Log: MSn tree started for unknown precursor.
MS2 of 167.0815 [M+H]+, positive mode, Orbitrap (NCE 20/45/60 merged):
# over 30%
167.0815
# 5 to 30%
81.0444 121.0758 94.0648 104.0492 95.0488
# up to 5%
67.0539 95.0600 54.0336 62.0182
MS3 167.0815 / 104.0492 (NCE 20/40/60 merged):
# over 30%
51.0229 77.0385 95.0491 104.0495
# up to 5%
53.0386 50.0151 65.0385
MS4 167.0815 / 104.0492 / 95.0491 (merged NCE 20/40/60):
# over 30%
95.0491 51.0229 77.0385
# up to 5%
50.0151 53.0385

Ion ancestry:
C8H11N2O2+, minus CH5NO2 gives C7H6N+
1. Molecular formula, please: C8H10N2O2
2. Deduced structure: O=C(O)C1CCn2cncc2C1
